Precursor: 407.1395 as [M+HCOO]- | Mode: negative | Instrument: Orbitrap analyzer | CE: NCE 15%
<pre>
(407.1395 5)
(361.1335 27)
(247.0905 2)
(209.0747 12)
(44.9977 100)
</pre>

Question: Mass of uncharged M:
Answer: 362.1413
Question: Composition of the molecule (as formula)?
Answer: C17H22N4O3S
Question: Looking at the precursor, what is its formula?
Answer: C18H23N4O5S-
Question: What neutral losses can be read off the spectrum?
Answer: CH2O2 (formic acid from the adduct) to 361.1335
Question: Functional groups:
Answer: urea, thioether, benzene ring
Question: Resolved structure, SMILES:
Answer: CSCc1cccc(CNC(=O)NC2CCOC2c2nc(C)no2)c1
